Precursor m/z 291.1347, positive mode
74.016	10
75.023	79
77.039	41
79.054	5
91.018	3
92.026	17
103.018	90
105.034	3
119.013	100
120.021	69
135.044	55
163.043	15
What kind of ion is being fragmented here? [M+H]+
Formula: C15H18N2O4
Structurally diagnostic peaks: 105.034 = benzoyl; 77.039 = phenyl
How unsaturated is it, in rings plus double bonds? 8
Suggested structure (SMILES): COC(=O)c1ccc(C(=O)N2CCN(C(C)=O)CC2)cc1
Which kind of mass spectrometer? Bruker timsTOF Pro 2
Energy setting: 60 eV
Collision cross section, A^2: 174.0
